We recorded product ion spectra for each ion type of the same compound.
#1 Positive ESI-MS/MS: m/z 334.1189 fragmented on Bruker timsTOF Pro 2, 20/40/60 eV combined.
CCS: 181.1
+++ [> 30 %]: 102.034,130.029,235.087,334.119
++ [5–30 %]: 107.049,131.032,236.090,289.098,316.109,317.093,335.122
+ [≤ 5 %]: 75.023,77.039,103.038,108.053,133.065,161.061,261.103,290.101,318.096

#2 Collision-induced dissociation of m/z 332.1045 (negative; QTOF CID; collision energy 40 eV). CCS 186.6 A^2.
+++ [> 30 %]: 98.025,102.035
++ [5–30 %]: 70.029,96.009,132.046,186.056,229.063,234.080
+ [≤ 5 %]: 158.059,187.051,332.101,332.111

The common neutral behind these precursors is 333.1116 from 334.1189 as [M+H]+, 333.1118 from 332.1045 as [M-H]-.
Suggest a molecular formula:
C19H15N3O3
Assign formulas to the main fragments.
from the [M-H]- precursor, 234.080 C15H10N2O-, 229.063 C12H9N2O3-, 102.035 C7H4N-, 98.025 C4H4NO2-, 96.009 C4H2NO2-
Enter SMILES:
c1(NC(=O)c2ccc(C#N)cc2)ccc(CC2CC(=O)NC2=O)cc1
Library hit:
4-cyano-N-{4-[(2,5-dioxopyrrolidin-3-yl)methyl]phenyl}benzamide
